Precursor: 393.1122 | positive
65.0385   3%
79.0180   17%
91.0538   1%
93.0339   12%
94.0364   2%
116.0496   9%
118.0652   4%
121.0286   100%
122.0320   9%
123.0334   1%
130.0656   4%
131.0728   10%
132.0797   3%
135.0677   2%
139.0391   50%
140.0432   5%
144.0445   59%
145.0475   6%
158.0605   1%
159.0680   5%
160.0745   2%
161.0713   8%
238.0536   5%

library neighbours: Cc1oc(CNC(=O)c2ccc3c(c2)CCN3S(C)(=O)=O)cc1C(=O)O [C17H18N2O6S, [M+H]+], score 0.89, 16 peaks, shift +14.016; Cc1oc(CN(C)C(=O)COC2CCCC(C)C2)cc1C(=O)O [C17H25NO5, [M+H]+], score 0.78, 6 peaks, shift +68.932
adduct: [M+H]+
neutral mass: 392.1042
candidate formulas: C18H20N2O6S (+1.8 ppm), C24H13FN4O (-6.2 ppm), C16H25ClF4S2 (+6.9 ppm), C15H16N6O7 (-8.0 ppm); 178 CHNOPSFCl formulas within 10 ppm
formula: C18H20N2O6S
precursor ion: C18H21N2O6S+
groups: carboxylic acid, amide, aniline nitrogen, sulfonamide, benzene ring, furan
smiles: Cc1oc(CNC(=O)c2ccc3c(c2)CC(C)N3S(C)(=O)=O)cc1C(=O)O
instrument: Bruker timsTOF Pro 2
collision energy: 60 eV
ccs: 200.7
